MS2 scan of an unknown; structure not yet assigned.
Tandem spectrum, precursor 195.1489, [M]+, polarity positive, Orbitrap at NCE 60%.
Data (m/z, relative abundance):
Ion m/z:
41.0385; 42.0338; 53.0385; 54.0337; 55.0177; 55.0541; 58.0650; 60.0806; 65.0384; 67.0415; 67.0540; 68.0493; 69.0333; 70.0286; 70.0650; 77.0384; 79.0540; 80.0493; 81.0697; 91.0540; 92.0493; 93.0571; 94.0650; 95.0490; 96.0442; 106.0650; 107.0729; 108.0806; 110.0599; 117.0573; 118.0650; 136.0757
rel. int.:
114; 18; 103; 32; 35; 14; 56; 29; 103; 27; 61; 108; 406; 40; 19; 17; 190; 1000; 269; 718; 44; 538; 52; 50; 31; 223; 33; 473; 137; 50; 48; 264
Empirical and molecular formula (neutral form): C11H19N2O+. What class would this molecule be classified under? Organoheterocyclic compounds > Pyrrolidines > N-alkylpyrrolidines. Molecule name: Oxotremorine M. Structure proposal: C[N+](C)(C)CC#CCN1CCCC1=O.
